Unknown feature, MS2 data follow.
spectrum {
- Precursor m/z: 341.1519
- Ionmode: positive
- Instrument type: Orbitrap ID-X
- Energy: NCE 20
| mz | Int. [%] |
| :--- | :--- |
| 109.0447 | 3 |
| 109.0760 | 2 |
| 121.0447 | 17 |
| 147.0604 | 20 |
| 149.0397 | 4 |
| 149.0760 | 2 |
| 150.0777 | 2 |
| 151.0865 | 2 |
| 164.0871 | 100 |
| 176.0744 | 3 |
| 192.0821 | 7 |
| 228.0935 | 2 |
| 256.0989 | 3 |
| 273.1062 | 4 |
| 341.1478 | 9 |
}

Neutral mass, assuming [M+H]+: 341.1519 - 1.0073 = 340.1446 Da.
The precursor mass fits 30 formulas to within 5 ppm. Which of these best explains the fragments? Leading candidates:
C17H17FN6O -0.5 ppm, 97%
C16H21FN2O5 +3.5 ppm, 93%
C14H18F2N6O2 -3.8 ppm, 95%
Of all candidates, C17H17FN6O explains the product ions best (-0.5 ppm, RDBE 12).
Main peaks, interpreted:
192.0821 C11H11FNO+, loss of C6H7N5
164.0871 C10H11FN+, loss of C7H7N5O
149.0397 C9H6FO+, loss of C8H12N6
121.0447 C8H6F+, loss of C9H12N6O
109.0447 C7H6F+, loss of C10H12N6O; fluorobenzyl
Fragment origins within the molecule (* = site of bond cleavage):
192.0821 *C(C(=O)NC1CC1)c1ccc(F)cc1
109.0447 *C(*)c1ccc(F)cc1
So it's c1c(-c2cnn(C)c2)nnn1C(C(=O)NC1CC1)c1ccc(F)cc1, which fits C17H17FN6O.
